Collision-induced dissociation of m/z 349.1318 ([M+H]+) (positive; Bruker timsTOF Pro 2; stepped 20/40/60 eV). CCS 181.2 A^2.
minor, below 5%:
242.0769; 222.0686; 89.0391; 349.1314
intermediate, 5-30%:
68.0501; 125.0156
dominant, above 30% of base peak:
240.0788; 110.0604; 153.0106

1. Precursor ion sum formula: C18H22ClN2O3+
2. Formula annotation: C18H21ClN2O3
3. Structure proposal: Cc1noc(C)c1COC1CCN(C(=O)c2cccc(Cl)c2C)C1
